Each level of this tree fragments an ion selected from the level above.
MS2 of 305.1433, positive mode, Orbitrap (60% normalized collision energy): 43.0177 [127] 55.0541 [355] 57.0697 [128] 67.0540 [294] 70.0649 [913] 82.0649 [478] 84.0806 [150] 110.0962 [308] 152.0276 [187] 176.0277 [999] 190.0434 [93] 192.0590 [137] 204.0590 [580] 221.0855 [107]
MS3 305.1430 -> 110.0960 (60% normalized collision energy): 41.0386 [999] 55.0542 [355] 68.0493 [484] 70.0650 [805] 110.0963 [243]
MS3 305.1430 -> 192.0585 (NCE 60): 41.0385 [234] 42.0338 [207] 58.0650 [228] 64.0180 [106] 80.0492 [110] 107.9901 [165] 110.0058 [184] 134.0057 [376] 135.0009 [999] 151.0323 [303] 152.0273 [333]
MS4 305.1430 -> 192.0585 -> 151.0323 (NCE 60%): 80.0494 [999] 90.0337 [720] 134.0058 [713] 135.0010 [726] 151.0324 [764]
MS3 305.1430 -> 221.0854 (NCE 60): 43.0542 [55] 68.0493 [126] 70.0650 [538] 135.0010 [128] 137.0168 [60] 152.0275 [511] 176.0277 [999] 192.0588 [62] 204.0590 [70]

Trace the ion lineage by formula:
C15H21N4OS+ -(C8H9N3OS)-> C7H12N+
C15H21N4OS+ -(C6H11NO)-> C9H10N3S+ -(C2H3N)-> C7H7N2S+
C15H21N4OS+ -(C5H8O)-> C10H13N4S+
Fragmented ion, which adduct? [M+H]+. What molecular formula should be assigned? C15H20N4OS. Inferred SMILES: C1CN(C2CCOCC2)CC1Nc1ncnc2ccsc12.
